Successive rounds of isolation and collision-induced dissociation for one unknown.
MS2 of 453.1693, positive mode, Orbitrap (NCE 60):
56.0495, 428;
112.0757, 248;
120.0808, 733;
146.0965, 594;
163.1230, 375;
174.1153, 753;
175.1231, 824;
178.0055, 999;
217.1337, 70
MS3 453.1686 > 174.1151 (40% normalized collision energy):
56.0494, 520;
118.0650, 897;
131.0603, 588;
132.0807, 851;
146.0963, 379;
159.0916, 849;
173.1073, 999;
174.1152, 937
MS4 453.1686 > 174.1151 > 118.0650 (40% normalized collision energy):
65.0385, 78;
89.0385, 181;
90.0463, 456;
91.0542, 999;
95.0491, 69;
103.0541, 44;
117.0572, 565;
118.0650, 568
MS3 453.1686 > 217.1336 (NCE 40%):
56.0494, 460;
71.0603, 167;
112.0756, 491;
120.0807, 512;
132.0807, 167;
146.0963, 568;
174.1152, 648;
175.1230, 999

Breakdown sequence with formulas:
C24H26ClN4O3+ -(C13H12ClN2O3)-> C11H14N2+ -(C3H6N)-> C8H8N+
C24H26ClN4O3+ -(C11H9ClN2O2)-> C13H17N2O+
{"adduct": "[M+H]+", "formula": "C24H25ClN4O3", "smiles": "c1(-c2noc(C)c2C(=O)NCc2ccccc2N2CCN(C(C)=O)CC2)ccccc1Cl"}
